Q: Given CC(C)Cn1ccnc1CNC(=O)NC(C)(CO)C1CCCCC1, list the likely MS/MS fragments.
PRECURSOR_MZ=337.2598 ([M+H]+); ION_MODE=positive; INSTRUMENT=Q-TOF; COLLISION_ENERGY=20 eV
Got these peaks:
337.2610 30 C18H33N4O2+
319.2502 8 C18H31N4O+
198.1244 5
197.1408 2 C9H17N4O+
180.1137 99 C9H14N3O+
158.1547 5 C9H20NO+
154.1345 100 C8H16N3+
137.1083 30 C8H13N2+
